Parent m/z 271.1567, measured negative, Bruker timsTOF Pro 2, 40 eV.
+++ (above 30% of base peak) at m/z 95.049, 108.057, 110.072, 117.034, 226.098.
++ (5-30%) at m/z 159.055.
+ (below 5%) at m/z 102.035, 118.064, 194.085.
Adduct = [M-H]-
Formula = C15H20N4O
Smiles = Cc1cc(NC(=O)C(c2ccccc2)N(C)C)n(C)n1
Name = N-(1,3-dimethyl-1H-pyrazol-5-yl)-2-(dimethylamino)-2-phenylacetamide
